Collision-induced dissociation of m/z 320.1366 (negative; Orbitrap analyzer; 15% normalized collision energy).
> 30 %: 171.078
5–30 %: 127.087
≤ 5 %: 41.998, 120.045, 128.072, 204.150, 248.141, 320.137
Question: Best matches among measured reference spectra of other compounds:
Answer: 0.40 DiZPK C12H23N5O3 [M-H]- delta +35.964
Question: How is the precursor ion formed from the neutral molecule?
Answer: [M-H]-
Question: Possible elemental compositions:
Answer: C14H19N5O4 (+0.5 ppm), C14H25ClFN3S (-0.9 ppm), C13H23NO8 (+4.7 ppm); 17 CHNOPSFCl formulas within 5 ppm
Question: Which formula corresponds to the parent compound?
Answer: C14H19N5O4
Question: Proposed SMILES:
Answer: [N-]=[N+]=Nc1ccccc1COC(=O)NCCCCC(N)C(=O)O
